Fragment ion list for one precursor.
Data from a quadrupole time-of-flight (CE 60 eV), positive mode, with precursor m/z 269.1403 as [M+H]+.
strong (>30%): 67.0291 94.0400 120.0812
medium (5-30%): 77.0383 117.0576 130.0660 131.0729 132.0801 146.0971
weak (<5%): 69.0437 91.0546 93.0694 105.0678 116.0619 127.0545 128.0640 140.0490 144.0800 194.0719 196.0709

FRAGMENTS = 146.0971 C10H12N+; 132.0801 C9H10N+; 131.0729 C9H9N+; 120.0812 C8H10N+; 94.0400 C4H4N3+
FORMULA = C15H16N4O
RDBE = 10
GROUPS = amide; aniline nitrogen; benzene ring
SMILES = Cc1ccc2c(c1)N(C(=O)c1nccnc1N)CCC2
